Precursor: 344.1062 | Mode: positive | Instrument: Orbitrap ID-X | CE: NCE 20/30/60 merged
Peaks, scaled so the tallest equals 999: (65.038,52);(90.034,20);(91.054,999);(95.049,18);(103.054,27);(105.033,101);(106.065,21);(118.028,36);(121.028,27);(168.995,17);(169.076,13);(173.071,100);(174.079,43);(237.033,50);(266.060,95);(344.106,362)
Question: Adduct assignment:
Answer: [M+H]+
Question: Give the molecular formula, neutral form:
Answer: C17H17N3O3S
Question: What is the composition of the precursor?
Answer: C17H18N3O3S+
Question: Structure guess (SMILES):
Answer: CCc1nnc(-c2cccc(S(=O)(=O)NCc3ccccc3)c2)o1
